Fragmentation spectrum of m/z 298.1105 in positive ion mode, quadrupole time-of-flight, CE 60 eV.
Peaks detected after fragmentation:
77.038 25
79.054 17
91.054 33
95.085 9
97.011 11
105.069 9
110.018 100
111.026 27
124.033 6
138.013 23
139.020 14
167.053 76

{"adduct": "[M+H]+", "formula": "C14H19NO4S", "smiles": "CCCc1cc(C(=O)N2CCOCC2C(=O)O)sc1C"}
